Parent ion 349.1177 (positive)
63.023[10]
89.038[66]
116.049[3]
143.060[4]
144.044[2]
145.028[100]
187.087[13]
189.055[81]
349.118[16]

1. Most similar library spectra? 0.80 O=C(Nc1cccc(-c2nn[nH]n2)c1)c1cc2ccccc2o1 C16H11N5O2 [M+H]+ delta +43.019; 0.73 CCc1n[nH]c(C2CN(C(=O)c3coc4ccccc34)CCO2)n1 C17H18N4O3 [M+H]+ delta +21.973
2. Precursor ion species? [M+H]+
3. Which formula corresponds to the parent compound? C20H16N2O4
4. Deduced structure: Cc1nc2ccccc2c(=O)n1CCOC(=O)c1cc2ccccc2o1
5. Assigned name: 2-(2-methyl-4-oxo-3(4H)-quinazolinyl)ethyl 1-benzofuran-2-carboxylate
6. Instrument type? Orbitrap ID-X, MSn scans merged into one pseudo-MS2
7. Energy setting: NCE 20/30/40/60 merged
